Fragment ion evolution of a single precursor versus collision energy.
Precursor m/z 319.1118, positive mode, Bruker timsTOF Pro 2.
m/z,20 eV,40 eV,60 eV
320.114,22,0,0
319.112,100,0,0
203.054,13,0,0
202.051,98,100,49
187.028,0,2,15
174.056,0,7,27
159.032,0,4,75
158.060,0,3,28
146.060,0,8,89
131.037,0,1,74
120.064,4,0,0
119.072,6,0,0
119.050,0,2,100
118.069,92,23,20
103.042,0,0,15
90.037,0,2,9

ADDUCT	[M+H]+
FRAGMENTS	202.051 C11H8NO3+, 174.056 C10H8NO2+, 159.032 C9H5NO2+, 158.060 C10H8NO+, 146.060 C9H8NO+, 131.037 C8H5NO+, 118.069 C5H12NS+
FORMULA	C16H18N2O3S
SMILES	COc1ccc2c(O)c(C(=O)N3CCCSCC3)cnc2c1
